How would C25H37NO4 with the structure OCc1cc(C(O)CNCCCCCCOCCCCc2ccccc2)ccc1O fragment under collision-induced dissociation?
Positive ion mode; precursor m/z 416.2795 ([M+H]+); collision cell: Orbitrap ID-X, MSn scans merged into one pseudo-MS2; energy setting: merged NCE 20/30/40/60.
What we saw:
{232.169, 1000} [C15H22NO+]|{91.054, 826} [C7H7+]|{230.154, 452} [C15H20NO+]|{248.164, 424} [C15H22NO2+]|{135.080, 329} [C9H11O+]|{398.268, 236} [C25H36NO3+]|{55.054, 171} [C4H7+]|{65.038, 167} [C5H5+]|{380.258, 156} [C25H34NO2+]|{133.065, 136} [C9H9O+]|{105.070, 121} [C8H9+]|{115.054, 92} [C9H7+]
